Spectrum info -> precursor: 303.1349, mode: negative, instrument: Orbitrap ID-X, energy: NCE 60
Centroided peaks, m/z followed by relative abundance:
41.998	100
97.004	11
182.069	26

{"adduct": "[M-H]-", "precursor_ion": "C16H19N2O4-", "fragments": "182.069 C8H10N2O3-; 97.004 C3HN2O2-; 41.998 CNO-", "diagnostic_ions": "41.998 = cyanate", "formula": "C16H20N2O4", "smiles": "COc1cccc(CC2NC(=O)N(C3CCOC3C)C2=O)c1"}
